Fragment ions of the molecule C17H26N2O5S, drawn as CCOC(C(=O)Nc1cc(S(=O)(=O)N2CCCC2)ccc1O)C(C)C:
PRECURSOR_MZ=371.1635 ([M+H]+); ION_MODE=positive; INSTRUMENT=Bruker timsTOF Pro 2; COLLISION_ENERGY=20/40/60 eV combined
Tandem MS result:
73.0659 37 <C4H9O+>
101.0968 100 <C6H13O+>
108.0450 10 <C6H6NO+>
172.0070 6 <C6H6NO3S+>
177.1030 8
226.0536 6 <C10H12NO3S+>
236.1286 10 <C13H18NO3+>
243.0806 51 <C10H15N2O3S+>
269.0594 6 <C11H13N2O4S+>
300.0908 34 <C13H18NO5S+>
371.1640 49 <C17H27N2O5S+>
